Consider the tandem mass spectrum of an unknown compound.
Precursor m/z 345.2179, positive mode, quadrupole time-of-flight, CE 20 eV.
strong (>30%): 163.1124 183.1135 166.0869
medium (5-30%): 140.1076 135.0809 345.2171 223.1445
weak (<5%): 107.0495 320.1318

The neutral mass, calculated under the [M+H]+ assumption, is 345.2179 - 1.0073 = 344.2106 Da.
27 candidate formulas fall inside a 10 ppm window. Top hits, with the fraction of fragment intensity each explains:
C17H29FN2O4 -1.5 ppm, 99%
C20H28N2O3 +1.8 ppm, 99%
C14H29N6O2P +4.8 ppm, 99%
C13H25FN8O2 +6.3 ppm, 99%
C17H32N2O3S -8.0 ppm, 99%
Parsimony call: C20H28N2O3 (+1.8 ppm, RDBE 8) beats C17H29FN2O4, which covers the fragments equally but needs more heteroatom kinds.
Product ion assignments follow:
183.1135 C9H15N2O2+, loss of C11H14O
166.0869 C9H12NO2+, loss of C11H17NO
163.1124 C11H15O+, loss of C9H14N2O2
140.1076 C8H14NO+, loss of C12H15NO2
135.0809 C9H11O+, loss of C11H18N2O2
ID: CCOc1ccccc1C(CC)NC(=O)N1CC2C3CCC(O3)C2C1  FORMULA: C20H28N2O3
